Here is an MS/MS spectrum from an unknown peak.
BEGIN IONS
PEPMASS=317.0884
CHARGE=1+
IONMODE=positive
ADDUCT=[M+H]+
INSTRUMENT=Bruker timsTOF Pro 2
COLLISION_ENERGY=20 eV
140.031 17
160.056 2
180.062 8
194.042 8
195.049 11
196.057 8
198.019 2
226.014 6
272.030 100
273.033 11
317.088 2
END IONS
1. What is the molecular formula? C12H14F2N4O2S
2. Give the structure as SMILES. CN(C)S(=O)(=O)CCc1cn(-c2c(F)cccc2F)nn1
